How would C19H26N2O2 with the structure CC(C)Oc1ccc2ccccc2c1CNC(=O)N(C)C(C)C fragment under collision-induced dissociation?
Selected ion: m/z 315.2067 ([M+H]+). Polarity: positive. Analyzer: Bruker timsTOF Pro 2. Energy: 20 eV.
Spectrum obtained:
large (30-100%) at m/z 100.0760 [C5H10NO+] / 157.0656 [C11H9O+] / 199.1126 [C14H15O+].
medium (5-30%) at m/z 129.1030 [C6H13N2O+].
small (0-5%) at m/z 221.1289.
Collision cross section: 177.5
